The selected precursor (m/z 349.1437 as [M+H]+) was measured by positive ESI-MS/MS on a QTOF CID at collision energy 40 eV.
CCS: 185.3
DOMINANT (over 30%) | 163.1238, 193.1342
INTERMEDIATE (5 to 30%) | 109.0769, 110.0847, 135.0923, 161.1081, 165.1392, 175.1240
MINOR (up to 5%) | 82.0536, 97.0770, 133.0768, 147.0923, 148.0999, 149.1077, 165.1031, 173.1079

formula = C17H21ClN4O2
smiles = CCn1ccnc1C(NC(=O)c1ccc(Cl)cn1)C1CCOCC1
